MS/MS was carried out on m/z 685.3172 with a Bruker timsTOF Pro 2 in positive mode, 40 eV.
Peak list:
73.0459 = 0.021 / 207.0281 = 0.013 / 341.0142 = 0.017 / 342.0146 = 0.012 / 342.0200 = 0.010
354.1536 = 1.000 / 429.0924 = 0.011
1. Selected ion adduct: [2M+Na]+
2. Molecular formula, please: C16H21N5O3
3. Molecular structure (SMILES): Cc1cnn(C2CCCN(C(=O)Cn3ccc(=O)n(C)c3=O)C2)c1
